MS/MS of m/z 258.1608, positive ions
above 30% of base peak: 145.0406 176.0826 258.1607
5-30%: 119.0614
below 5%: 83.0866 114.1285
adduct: [M+H]+
formula: C15H19N3O
fragments: 176.0826 C9H10N3O+, 145.0406 C8H5N2O+, 119.0614 C7H7N2+
smiles: CC(N(C)C(=O)c1ccc2[nH]cnc2c1)C1(C)CC1
instrument: Bruker timsTOF Pro 2
collision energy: 20 eV
ccs: 161.1
